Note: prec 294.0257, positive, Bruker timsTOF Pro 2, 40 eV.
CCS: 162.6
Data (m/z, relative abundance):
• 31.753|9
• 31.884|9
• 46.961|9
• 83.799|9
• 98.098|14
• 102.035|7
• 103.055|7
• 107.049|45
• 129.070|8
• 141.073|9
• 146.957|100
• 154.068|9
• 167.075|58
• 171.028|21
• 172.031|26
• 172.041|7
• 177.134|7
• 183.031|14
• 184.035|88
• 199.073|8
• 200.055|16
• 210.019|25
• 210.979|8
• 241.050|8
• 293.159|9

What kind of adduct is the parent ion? [M+H-H2O]+
Give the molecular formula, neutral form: C13H13NO4S2
Molecular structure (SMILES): O=C(O)c1cccc(CCNS(=O)(=O)c2cccs2)c1
